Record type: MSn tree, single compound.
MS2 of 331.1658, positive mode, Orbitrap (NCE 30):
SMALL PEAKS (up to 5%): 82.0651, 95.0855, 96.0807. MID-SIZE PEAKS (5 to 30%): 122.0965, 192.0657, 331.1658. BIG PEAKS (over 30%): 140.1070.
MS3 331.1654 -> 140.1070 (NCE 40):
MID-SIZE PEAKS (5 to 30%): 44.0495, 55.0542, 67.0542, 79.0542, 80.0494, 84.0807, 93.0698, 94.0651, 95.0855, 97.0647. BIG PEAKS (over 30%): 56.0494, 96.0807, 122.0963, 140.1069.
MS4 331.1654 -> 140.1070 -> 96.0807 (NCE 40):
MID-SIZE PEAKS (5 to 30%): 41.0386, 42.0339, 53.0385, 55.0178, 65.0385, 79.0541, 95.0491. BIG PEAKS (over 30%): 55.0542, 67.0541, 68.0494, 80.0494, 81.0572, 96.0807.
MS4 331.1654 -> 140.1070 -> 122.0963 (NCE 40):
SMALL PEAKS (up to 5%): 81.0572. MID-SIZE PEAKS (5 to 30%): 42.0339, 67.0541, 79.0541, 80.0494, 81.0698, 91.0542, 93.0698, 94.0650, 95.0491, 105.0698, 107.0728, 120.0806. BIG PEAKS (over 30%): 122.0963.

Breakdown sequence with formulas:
C18H23N2O4+ -(C10H9NO3)-> C8H14NO+ -(C2H4O)-> C6H10N+
C18H23N2O4+ -(C10H9NO3)-> C8H14NO+ -(H2O)-> C8H12N+
{"adduct": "[M+H]+", "formula": "C18H22N2O4", "smiles": "COC(=O)c1cc2cc(NC(=O)CCC3CCNCC3)ccc2o1"}
